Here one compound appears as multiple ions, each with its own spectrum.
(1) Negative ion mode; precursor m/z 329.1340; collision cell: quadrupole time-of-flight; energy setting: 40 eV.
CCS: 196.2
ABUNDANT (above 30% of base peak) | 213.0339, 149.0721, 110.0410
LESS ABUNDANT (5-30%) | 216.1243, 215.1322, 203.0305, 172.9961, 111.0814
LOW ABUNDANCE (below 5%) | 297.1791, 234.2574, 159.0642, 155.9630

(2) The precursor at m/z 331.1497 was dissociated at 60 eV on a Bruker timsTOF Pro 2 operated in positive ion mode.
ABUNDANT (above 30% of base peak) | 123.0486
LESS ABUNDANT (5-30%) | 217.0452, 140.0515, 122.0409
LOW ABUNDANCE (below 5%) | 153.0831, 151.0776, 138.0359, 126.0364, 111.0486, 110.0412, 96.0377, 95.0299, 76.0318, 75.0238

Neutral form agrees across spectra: 330.1413 from 329.1340 as [M-H]-, 330.1424 from 331.1497 as [M+H]+.
Question: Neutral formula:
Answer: C15H23FN2O3S
Question: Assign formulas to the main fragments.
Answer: from the [M+H]+ precursor, 217.0452 C8H10FN2O2S+; 122.0409 C7H5FN+
Question: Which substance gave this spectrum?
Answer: 3-fluoro-4-{[(2-hydroxy-1-methylcyclohexyl)methyl]amino}-N-methylbenzene-1-sulfonamide
Question: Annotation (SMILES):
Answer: CNS(=O)(=O)c1ccc(NCC2(C)CCCCC2O)c(F)c1
